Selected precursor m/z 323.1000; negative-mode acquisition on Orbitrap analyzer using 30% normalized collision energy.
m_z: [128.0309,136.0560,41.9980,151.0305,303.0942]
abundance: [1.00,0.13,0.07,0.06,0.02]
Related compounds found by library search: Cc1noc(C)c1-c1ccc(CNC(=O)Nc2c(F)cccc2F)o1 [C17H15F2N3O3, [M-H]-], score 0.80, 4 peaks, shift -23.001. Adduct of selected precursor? [M-H]-. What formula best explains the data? C16H15F3N2O2. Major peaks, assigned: 136.0560 C8H7FN-, 128.0309 C6H4F2N-, 41.9980 CNO-. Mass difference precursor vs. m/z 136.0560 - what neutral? C8H7F2NO2. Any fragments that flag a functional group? 41.9980 = cyanate. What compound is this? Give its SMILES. c1cc(F)cc(C(CNC(=O)Nc2c(F)cccc2F)OC)c1.
